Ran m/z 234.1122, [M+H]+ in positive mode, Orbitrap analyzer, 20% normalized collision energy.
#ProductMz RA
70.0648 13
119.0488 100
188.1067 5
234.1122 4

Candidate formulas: C11H17F2NS (-0.2 ppm), C13H15NO3 (-1.2 ppm), C8H15F4NO2 (+4.4 ppm); 6 CHNOPSFCl formulas within 5 ppm. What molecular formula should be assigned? C13H15NO3. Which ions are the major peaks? 188.1067 C12H14NO+, 119.0488 C8H7O+, 70.0648 C4H8N+. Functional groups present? carboxylic acid; amide; benzene ring; pyrrolidine. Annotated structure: Cc1cccc(C(=O)N2CCCC2C(=O)O)c1.
